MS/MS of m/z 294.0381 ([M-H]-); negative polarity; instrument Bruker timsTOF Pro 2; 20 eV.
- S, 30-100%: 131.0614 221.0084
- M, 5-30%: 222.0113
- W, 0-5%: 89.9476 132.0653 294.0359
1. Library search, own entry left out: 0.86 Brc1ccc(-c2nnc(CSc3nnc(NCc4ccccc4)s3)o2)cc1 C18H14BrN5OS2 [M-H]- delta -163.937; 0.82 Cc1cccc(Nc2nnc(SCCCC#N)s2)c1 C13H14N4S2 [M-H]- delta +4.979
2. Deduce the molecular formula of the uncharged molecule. C12H13N3O2S2
3. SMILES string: COC(=O)CSc1nnc(Nc2cccc(C)c2)s1
4. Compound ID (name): methyl 2-({5-[(3-methylphenyl)amino]-1,3,4-thiadiazol-2-yl}sulfanyl)acetate
